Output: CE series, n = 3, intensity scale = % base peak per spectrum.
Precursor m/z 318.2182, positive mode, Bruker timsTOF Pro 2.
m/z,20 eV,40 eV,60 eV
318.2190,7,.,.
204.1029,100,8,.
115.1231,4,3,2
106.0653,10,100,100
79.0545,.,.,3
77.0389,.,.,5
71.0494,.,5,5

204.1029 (C12H14NO2+) is most intense at low collision energy but is overtaken by 106.0653 (C7H8N+) at high collision energy.
Precursor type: [M+H]+. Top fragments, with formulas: 204.1029 C12H14NO2+; 106.0653 C7H8N+. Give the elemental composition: C18H27N3O2. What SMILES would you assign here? CCN1CCN(Cc2ccc(NC(=O)C3CCCO3)cc2)CC1. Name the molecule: N-{4-[(4-ethylpiperazin-1-yl)methyl]phenyl}oxolane-2-carboxamide.
